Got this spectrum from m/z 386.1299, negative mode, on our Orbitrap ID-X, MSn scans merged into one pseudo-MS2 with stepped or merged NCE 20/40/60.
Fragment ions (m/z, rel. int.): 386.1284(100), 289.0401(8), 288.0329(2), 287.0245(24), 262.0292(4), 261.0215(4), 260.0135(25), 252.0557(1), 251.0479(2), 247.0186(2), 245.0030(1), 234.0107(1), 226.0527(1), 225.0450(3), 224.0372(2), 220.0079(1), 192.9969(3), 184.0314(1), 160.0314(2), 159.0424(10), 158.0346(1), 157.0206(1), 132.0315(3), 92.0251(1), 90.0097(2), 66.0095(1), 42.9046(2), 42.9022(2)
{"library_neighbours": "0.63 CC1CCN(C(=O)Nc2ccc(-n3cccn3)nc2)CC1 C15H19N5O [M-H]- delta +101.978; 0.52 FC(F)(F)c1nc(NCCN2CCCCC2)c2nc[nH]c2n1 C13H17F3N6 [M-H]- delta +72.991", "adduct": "[M-H]-", "neutral_mass": "387.1374", "candidate_formulas": "C26H17N3O (0.0 ppm), C18H19ClFN7 (-0.7 ppm), C16H15F2N9O (+1.1 ppm); 56 CHNOPSFCl formulas within 5 ppm", "formula": "C18H19ClFN7", "fragments": "289.0401 C12H7ClFN6-; 287.0245 C12H5ClFN6-; 159.0424 C6H3N6-", "rdbe": "12", "class": "Aniline and substituted anilines", "groups": "tertiary amine, aniline nitrogen, benzene ring, piperidine, pyrimidine, aryl fluoride, aryl chloride", "name": "Falnidamol", "smiles": "CN1CCC(Nc2ncc3ncnc(Nc4ccc(F)c(Cl)c4)c3n2)CC1"}
